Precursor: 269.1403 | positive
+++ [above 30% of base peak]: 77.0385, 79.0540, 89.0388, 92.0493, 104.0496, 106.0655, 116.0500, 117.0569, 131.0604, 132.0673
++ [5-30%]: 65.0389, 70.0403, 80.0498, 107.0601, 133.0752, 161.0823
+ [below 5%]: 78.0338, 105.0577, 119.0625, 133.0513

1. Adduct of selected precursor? [M+H]+
2. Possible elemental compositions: C15H16N4O (+2.3 ppm), C11H21FO6 (+3.0 ppm), C13H21N2O2P (-3.9 ppm), C15H24S2 (+4.0 ppm), C9H18F2N4O3 (-6.2 ppm); 17 CHNOPSFCl formulas within 10 ppm
3. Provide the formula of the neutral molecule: C15H16N4O
4. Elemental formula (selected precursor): C15H17N4O+
5. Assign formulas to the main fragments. 117.0569 C8H7N+; 116.0500 C8H6N+; 106.0655 C7H8N+; 104.0496 C7H6N+; 92.0493 C6H6N+; 89.0388 C7H5+; 79.0540 C6H7+; 77.0385 C6H5+
6. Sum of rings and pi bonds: 10
7. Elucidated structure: c1(-n2ccnn2)ccccc1NC(=O)CCCCC#C
8. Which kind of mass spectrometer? Bruker timsTOF Pro 2
9. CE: 60 eV
10. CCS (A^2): 157.0
